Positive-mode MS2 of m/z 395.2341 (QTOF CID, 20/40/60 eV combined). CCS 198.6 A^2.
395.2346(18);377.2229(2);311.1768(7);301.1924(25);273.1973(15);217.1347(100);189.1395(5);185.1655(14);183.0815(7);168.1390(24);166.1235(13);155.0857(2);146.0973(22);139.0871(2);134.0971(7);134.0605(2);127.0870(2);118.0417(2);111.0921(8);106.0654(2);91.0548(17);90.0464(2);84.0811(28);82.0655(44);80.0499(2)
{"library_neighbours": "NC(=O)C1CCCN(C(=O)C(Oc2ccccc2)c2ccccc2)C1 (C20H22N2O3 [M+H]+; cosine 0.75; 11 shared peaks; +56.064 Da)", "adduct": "[M+H]+", "neutral_mass": "394.2256", "formula": "C24H30N2O3", "fragments": "217.1347 C13H17N2O+, 84.0811 C5H10N+, 82.0655 C5H8N+", "smiles": "CC(C)CC(=O)N1CCC(NC(=O)C(Oc2ccccc2)c2ccccc2)CC1"}
